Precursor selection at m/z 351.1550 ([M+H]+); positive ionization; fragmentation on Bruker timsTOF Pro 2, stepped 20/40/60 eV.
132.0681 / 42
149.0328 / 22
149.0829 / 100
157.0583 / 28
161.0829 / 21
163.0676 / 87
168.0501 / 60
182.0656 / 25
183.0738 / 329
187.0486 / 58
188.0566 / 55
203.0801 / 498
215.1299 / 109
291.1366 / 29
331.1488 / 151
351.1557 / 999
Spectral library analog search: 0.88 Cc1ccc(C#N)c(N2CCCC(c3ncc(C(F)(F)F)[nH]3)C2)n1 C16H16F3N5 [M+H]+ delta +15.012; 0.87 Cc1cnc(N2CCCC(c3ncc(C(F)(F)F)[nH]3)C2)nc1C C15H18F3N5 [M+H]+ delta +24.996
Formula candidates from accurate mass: C16H17F3N6 (+3.0 ppm), C10H19FN8O5 (+4.2 ppm), C12H23ClF4N4O (-5.5 ppm), C21H22N2OS (+7.0 ppm), C17H31ClOS2 (-7.9 ppm); 71 CHNOPSFCl formulas within 10 ppm
Best-fit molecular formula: C16H17F3N6
Label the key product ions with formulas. 331.1488 C16H17F2N6+; 215.1299 C12H15N4+; 203.0801 C9H10F3N2+; 183.0738 C9H9F2N2+; 149.0829 C7H9N4+
Q: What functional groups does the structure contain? nitrile, piperidine, imidazole, trifluoromethyl
What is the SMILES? N1(c2nnc(C)c(C)c2C#N)CCCC(c2ncc(C(F)(F)F)[nH]2)C1
